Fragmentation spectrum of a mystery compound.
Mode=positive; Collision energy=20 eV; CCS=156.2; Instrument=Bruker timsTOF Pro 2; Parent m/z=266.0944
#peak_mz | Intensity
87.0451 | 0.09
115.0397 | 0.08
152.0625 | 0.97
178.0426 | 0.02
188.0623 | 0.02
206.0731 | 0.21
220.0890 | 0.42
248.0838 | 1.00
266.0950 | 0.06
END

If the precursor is [M+H]+, then M = 266.0944 - 1.0073 = 265.0871 Da.
Of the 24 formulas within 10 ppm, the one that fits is C12H12FN3O3 (+3.2 ppm, RDBE 8).
Candidate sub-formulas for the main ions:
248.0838 C12H11FN3O2+, loss of water (H2O)
220.0890 C11H11FN3O+, loss of formic acid (or H2O + CO) (CH2O2)
206.0731 C10H9FN3O+, loss of acetic acid (C2H4O2)
152.0625 C7H7FN3+, loss of C5H6O3
115.0397 C5H7O3+, loss of C7H6FN3
87.0451 C4H7O2+, loss of C8H6FN3O
Rough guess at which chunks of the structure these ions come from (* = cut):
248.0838 *C(=O)CCCC(=O)Nc1n[nH]c2cc(F)ccc12
220.0890 *CCCC(=O)Nc1n[nH]c2cc(F)ccc12
206.0731 *CCC(=O)Nc1n[nH]c2cc(F)ccc12
152.0625 *Nc1n[nH]c2cc(F)ccc12
Assigned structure O=C(O)CCCC(=O)Nc1n[nH]c2cc(F)ccc12; molecular formula C12H12FN3O3.
